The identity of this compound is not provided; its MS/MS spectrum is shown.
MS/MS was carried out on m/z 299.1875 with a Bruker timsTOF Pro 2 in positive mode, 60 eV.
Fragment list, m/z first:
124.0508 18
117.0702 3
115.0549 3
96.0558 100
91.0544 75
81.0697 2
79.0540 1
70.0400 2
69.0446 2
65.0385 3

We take [M+H]+, so the intact neutral weighs 299.1875 - 1.0073 = 298.1802 Da.
Entry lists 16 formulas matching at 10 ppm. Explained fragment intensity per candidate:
C14H23FN4O2 -0.9 ppm, 98%
C15H27N2O2P -2.7 ppm, 98%
C17H22N4O +2.9 ppm, 100%
C10H19FN10 +8.1 ppm, 100%
C14H26N4OS -8.4 ppm, 98%
Both C17H22N4O and C10H19FN10 account for the product ions equally. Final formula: C17H22N4O (+2.9 ppm, RDBE 9).
Product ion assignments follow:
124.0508 C5H6N3O+, loss of C12H17N
117.0702 C9H9+, loss of C8H14N4O
115.0549 C9H7+, loss of C8H16N4O
96.0558 C4H6N3+, loss of C13H17NO
91.0544 C7H7+, loss of C10H16N4O; benzyl/tropylium
Substructures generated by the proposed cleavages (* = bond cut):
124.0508 *C(=O)CCc1nnc[nH]1
96.0558 *CCc1nnc[nH]1
91.0544 *Cc1ccccc1
It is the C17H22N4O compound drawn as O=C(CCc1nnc[nH]1)NC1(Cc2ccccc2)CCCC1.
